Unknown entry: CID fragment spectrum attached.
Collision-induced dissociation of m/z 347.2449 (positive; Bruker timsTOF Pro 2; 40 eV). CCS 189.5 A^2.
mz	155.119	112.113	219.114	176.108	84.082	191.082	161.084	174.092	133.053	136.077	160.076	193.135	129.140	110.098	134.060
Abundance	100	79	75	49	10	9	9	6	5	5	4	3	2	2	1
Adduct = [M+H]+
Formula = C19H30N4O2
Groups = methoxy, tertiary amine, aniline nitrogen, urea, benzene ring, piperidine, pyrrolidine
Smiles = CCN1CCCC(NC(=O)NC2CCN(c3ccccc3OC)C2)C1
